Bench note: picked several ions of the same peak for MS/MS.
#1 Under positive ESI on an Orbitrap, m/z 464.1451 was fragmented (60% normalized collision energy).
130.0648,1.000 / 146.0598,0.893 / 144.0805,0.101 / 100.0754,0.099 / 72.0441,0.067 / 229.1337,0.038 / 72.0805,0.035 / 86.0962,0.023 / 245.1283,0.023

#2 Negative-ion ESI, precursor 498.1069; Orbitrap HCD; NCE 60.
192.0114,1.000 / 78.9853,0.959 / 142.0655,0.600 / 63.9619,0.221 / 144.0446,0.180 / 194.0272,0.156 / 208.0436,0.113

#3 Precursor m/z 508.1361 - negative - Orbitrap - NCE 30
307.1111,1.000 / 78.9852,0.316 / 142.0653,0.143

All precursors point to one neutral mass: 463.1378 from 464.1451 as [M+H]+, 463.1375 from 498.1069 as [M+Cl]-, 463.1379 from 508.1361 as [M+HCOO]-.
Which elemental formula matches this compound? C22H23F2N3O4S. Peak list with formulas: from the [M+Cl]- precursor, 208.0436 C10H10NO2S-, 78.9853 CH3O2S-, 63.9619 O2S-. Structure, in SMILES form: CCN(CC)C(=O)Cn1cc(S(=O)(=O)CC(=O)Nc2ccc(F)cc2F)c2ccccc21.
